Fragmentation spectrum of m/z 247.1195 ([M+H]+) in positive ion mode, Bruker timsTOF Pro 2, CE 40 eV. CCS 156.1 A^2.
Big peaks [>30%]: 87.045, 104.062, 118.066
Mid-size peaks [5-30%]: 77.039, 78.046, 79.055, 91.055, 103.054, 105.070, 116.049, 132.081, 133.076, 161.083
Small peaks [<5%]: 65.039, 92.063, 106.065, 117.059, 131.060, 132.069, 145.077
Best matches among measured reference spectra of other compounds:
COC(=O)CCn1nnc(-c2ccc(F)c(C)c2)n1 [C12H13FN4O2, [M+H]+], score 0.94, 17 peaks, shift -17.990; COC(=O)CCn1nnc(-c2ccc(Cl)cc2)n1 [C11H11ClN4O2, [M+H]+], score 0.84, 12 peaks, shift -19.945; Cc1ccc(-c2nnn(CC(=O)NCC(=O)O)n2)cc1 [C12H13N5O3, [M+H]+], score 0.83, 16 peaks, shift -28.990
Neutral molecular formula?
C12H14N4O2
Main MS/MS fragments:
161.083 C8H9N4+; 91.055 C7H7+; 87.045 C4H7O2+; 79.055 C6H7+; 78.046 C6H6+; 77.039 C6H5+
Annotation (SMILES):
COC(=O)CCn1nnc(-c2ccc(C)cc2)n1
Exam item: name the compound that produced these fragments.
methyl 3-[5-(4-methylphenyl)-2H-1,2,3,4-tetrazol-2-yl]propanoate
